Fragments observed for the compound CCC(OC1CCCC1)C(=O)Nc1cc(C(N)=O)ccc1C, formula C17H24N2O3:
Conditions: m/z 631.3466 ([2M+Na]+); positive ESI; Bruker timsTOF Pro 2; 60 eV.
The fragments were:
151.088 2
220.098 10
228.082 5
327.168 100
Ion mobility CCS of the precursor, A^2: 254.5
